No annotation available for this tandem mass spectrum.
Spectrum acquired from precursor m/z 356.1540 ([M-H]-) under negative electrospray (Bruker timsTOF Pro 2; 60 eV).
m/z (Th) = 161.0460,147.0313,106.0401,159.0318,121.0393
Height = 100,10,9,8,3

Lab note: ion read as [M-H]-, so M = 356.1540 + 1.0073 = 357.1613 Da.
52 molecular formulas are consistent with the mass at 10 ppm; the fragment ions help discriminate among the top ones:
C15H21F2N5O3 +0.1 ppm, 100%
C18H20FN5O2 +3.3 ppm, 100%
C21H19N5O +6.5 ppm, 100%
C13H18F3N9 -6.9 ppm, 100%
C18H20FN5O2 or C21H19N5O? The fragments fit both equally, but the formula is C18H20FN5O2 (+3.3 ppm, RDBE 11).
Can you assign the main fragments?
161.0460 C7H5N4O-, loss of C11H14FNO
147.0313 C6H3N4O-, loss of C12H16FNO
106.0401 C5H4N3-, loss of C13H15FN2O2
Final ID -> Cc1noc2ncnc(NCC(c3ccc(F)cc3)N3CCOCC3)c12 | C18H20FN5O2
